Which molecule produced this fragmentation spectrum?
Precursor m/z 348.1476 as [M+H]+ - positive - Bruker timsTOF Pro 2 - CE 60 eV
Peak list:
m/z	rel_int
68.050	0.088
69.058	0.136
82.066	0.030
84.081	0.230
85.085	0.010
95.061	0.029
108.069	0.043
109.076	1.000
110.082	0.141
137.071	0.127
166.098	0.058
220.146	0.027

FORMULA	C18H22ClN3O2
SMILES	C(=O)(Cc1c(C)n[nH]c1C)N1CCCC(Oc2ccccc2Cl)C1
